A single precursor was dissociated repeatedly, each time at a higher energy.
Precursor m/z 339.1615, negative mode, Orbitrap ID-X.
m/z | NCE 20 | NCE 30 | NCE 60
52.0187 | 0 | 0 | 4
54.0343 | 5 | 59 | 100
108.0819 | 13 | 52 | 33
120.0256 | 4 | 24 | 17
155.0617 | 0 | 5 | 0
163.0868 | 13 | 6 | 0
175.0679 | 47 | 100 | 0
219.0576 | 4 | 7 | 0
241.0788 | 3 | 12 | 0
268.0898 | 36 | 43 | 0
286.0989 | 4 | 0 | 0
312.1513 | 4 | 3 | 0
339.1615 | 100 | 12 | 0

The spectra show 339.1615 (C19H20FN4O-) as the strongest signal at low energy, with 54.0343 (C3H4N-) taking its place at high energy.
Adduct	[M-H]-
Fragments	268.0898 C15H11FN3O-, 241.0788 C14H10FN2O-, 175.0679 C10H8FN2-, 163.0868 C9H11N2O-, 108.0819 C7H10N-, 54.0343 C3H4N-
Formula	C19H21FN4O
Smiles	Cn1nc(-c2ccc(F)cc2)cc1C(=O)NCC#CCN1CCCC1
